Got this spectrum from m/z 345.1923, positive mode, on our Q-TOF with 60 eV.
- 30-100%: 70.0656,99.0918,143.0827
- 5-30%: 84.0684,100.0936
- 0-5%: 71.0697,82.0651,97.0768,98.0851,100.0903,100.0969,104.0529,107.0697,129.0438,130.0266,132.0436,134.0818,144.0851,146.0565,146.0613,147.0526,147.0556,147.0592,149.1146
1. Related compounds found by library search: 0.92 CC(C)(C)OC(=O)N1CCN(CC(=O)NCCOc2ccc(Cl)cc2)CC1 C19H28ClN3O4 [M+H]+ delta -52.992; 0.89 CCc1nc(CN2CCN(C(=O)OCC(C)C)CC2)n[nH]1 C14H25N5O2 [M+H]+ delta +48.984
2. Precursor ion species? [M+H]+
3. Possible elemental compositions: C10H26ClFN8O2 (-0.3 ppm), C18H24N4O3 (+0.5 ppm), C15H28ClF3N2O (+2.3 ppm), C18H24F4N2 (-7.4 ppm); 44 CHNOPSFCl formulas within 10 ppm
4. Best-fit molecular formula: C18H24N4O3
5. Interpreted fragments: 143.0827 C6H11N2O2+; 99.0918 C5H11N2+; 70.0656 C4H8N+
6. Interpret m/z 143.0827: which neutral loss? C12H14N2O
7. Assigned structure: c12ccccc1nc(CN1CCN(C(=O)OC(C)(C)C)CC1)[nH]c2=O
